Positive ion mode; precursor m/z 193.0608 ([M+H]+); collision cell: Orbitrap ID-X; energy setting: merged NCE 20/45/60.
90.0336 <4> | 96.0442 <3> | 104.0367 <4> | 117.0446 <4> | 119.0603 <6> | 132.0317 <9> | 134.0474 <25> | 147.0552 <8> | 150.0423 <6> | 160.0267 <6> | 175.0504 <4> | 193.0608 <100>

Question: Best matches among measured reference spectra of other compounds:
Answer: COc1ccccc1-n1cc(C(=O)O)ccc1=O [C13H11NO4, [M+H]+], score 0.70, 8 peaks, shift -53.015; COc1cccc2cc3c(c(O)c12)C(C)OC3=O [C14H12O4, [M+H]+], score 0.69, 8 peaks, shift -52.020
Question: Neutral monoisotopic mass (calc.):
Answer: 192.0535
Question: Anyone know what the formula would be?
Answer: C9H8N2O3
Question: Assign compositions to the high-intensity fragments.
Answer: 147.0552 C8H7N2O+; 134.0474 C7H6N2O+; 132.0317 C7H4N2O+
Question: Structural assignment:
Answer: COc1ccn2ccnc2c1C(=O)O
Question: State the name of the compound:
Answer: 7-METHOXYIMIDAZO[1,2-A]PYRIDINE-8-CARBOXYLIC ACID
